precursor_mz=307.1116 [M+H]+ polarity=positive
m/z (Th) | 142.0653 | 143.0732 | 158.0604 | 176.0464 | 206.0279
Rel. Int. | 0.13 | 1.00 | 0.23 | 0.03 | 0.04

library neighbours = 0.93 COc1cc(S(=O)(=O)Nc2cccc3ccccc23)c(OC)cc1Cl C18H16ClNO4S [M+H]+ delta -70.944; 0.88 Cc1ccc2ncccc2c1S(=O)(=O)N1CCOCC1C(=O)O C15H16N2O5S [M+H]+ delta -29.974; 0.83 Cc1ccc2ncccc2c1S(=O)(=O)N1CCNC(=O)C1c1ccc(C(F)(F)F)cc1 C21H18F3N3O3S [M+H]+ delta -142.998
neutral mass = 306.1038
formula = C15H18N2O3S
smiles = c1cc2ncccc2c(S(=O)(=O)NCC(O)C2CC2)c1C
name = N-(2-cyclopropyl-2-hydroxyethyl)-6-methylquinoline-5-sulfonamide
instrument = Bruker timsTOF Pro 2
collision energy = 40 eV
ccs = 172.0
